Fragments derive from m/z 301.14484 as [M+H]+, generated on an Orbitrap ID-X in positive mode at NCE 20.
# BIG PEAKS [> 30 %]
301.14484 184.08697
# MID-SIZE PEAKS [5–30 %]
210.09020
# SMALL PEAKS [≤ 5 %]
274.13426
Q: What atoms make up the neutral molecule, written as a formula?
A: C19H16N4
Q: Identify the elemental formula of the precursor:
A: C19H17N4+
Q: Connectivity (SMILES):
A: c1ccc(CNc2c(-c3ccccc3)nc3ncccn23)cc1
